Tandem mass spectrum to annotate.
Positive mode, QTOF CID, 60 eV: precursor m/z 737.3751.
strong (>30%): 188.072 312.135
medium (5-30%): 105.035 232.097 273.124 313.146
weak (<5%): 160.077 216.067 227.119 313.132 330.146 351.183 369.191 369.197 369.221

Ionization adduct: [2M+H]+. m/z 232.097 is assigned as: C13H14NO3+. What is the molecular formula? C20H24N4O3. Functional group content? amide, benzene ring, morpholine, pyrazole. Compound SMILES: c1(C(=O)NC2CC2)ccc(C(=O)N2CCOC(c3cnn(CC)c3)C2)cc1.
